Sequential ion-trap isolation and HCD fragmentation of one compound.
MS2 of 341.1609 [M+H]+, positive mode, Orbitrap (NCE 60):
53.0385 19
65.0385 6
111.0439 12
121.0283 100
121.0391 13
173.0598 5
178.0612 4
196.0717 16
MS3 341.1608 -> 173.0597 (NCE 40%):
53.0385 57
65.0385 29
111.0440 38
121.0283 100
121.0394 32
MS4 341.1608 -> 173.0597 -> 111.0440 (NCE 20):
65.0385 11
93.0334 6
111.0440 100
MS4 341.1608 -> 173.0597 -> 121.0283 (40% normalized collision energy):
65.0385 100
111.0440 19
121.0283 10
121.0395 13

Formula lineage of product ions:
C18H21N4O3+ -(C7H12N4O)-> C11H9O2+ -(C4H4)-> C7H5O2+
Molecular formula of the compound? C18H20N4O3. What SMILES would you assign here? C#CCCOc1ccc(C(=O)Nc2c(C(N)=O)n[nH]c2C(C)C)cc1.
